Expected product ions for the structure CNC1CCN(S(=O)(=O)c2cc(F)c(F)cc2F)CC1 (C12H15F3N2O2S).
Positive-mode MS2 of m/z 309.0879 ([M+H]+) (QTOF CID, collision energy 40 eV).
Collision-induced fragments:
> 30 %: m/z 194.972 [C6H2F3O2S+] 147.005 131.011 [C6H2F3+]
5–30 %: m/z 278.046 [C11H11F3NO2S+] 159.017 83.073 [C5H9N+] 119.011 223.999 [C7H5F3NO2S+]
≤ 5 %: m/z 82.066 [C5H8N+]
